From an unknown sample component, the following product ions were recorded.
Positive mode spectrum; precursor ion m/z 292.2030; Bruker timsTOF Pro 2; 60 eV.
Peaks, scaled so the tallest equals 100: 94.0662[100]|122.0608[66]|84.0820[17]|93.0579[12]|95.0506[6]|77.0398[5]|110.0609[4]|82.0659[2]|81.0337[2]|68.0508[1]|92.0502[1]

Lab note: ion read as [M+H]+, so M = 292.2030 - 1.0073 = 291.1957 Da.
formula_candidates=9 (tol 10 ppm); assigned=C16H25N3O2; error=+3.6 ppm; rdbe=6
Fragment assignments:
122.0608 C7H8NO+, loss of C9H18N2O
110.0609 C6H8NO+, loss of C10H18N2O
95.0506 C6H7O+, loss of C10H19N3O
94.0662 C6H8N+, loss of C10H18N2O2
93.0579 C6H7N+, loss of C10H19N2O2
84.0820 C5H10N+, loss of C11H16N2O2; tetrahydropyridinium (piperidine type)
77.0398 C6H5+, loss of C10H21N3O2
It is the C16H25N3O2 compound drawn as Cc1ccc(O)c(CNC2CCN(C(=O)C(C)C)CC2)n1.
